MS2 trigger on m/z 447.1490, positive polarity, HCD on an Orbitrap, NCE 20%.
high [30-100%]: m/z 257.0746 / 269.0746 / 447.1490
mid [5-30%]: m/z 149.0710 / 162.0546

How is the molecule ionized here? [M+H]+
MolecularFormula: C24H22N4O3S
Q: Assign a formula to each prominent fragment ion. 269.0746 C15H13N2OS+; 257.0746 C14H13N2OS+; 162.0546 C9H8NO2+
Structure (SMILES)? CCN1C(=O)c2cccnc2Sc2cc(CNC(=O)c3ccc(NC(C)=O)cc3)ccc21
Name: 4-ACETAMIDO-N-[(6-ETHYL-5-OXO-5,6-DIHYDROPYRIDO[2,3-B][1,5]BENZOTHIAZEPIN-9-YL)METHYL]BENZAMIDE
